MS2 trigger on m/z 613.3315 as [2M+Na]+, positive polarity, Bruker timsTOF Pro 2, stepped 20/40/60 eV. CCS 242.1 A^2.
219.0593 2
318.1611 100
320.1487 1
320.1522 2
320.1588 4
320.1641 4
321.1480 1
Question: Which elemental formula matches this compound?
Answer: C15H25N3OS
Question: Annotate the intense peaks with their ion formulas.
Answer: 318.1611 C15H25N3NaOS+
